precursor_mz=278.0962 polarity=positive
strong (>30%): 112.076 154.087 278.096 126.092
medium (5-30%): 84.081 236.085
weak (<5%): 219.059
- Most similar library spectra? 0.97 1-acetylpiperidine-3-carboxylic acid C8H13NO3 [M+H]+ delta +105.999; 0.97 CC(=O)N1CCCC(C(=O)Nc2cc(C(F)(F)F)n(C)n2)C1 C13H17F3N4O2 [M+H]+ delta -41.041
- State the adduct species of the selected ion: [M+H]+
- Anyone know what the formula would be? C13H15N3O2S
- Key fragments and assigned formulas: 236.085 C11H14N3OS+; 126.092 C7H12NO+; 112.076 C6H10NO+; 84.081 C5H10N+
- Can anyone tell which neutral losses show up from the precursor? C2H2O (ketene) to 236.085
- Any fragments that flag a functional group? 84.081 = tetrahydropyridinium (piperidine type)
- Structural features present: amide, piperidine, thiophene
- Translate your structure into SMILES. CC(=O)N1CCCC(c2nc(-c3ccsc3)no2)C1
- Instrument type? Bruker timsTOF Pro 2
- Collision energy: 20 eV
- Collision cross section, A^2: 157.4
